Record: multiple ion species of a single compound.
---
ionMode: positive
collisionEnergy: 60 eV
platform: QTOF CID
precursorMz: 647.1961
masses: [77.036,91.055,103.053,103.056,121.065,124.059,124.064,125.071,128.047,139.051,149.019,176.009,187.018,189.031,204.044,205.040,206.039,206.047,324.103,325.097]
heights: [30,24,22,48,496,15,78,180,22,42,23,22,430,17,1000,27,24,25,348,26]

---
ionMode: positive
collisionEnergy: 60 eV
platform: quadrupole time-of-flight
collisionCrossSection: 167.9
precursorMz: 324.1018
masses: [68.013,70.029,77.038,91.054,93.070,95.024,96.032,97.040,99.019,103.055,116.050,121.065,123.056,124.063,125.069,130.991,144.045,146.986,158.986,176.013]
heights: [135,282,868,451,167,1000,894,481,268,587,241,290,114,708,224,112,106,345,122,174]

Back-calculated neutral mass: 323.0944 from 647.1961 as [2M+H]+, 323.0945 from 324.1018 as [M+H]+.
formula	C14H17N3O4S
fragments	from the [M+H]+ precursor, 124.063 C6H8N2O+, 103.055 C8H7+, 96.032 C4H4N2O+, 95.024 C4H3N2O+, 77.038 C6H5+
smiles	CC(NS(=O)(=O)c1cnn2c1OCCC2)c1cccc(O)c1
name	N-[(1R)-1-(3-hydroxyphenyl)ethyl]-5H,6H,7H-pyrazolo[3,2-b][1,3]oxazine-3-sulfonamide
